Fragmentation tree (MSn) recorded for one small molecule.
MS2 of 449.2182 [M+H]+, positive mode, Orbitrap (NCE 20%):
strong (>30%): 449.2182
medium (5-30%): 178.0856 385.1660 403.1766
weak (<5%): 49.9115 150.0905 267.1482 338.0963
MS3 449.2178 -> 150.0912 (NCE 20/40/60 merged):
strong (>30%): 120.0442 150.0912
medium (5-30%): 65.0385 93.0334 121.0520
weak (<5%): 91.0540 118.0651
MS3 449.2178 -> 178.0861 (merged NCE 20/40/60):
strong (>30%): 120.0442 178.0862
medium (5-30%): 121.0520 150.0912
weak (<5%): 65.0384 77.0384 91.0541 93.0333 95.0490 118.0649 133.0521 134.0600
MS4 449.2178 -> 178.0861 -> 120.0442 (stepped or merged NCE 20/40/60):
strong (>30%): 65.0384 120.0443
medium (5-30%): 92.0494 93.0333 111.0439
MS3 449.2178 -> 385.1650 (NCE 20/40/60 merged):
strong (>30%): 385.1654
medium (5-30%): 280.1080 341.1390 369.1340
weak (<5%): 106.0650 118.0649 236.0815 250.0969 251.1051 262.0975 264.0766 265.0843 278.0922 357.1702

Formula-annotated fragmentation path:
C25H29N4O4+ -(C16H17N3O3)-> C9H12NO+
C25H29N4O4+ -(C2H8O2)-> C23H21N4O2+
1. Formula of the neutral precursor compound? C25H28N4O4
2. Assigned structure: CCOC(=O)c1nn(-c2ccc(C)cc2)c(=O)cc1N1CCN(c2ccccc2OC)CC1
